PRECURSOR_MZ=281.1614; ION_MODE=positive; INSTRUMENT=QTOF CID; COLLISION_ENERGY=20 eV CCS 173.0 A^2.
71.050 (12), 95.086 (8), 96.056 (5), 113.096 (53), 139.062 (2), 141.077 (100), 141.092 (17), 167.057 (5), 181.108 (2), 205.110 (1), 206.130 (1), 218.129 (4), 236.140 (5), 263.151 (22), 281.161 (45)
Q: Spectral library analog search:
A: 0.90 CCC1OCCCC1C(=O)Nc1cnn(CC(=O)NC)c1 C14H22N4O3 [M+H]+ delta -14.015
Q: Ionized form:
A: [M+H]+
Q: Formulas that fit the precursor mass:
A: C13H20N4O3 (+2.1 ppm), C13H28O2S2 (+3.8 ppm), C12H24O7 (+6.9 ppm), C13H20F4N2 (-7.6 ppm), C10H24N4O3S (-10.0 ppm); 12 CHNOPSFCl formulas within 10 ppm
Q: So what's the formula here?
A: C13H20N4O3
Q: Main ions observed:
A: 263.151 C13H19N4O2+, 141.077 C5H9N4O+, 113.096 C7H13O+
Q: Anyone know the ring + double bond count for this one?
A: 6
Q: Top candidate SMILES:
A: CCC1OCCCC1C(=O)Nc1cnn(CC(N)=O)c1
